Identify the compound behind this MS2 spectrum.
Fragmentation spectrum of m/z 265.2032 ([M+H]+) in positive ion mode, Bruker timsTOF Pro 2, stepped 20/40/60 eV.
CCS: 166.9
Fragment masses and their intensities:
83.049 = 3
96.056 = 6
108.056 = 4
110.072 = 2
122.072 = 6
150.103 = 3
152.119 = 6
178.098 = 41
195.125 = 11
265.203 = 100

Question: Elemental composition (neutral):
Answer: C14H24N4O
Question: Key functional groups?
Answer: amide
Question: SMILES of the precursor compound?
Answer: CCC(CC)NC(=O)c1nnc2n1CCCCCC2
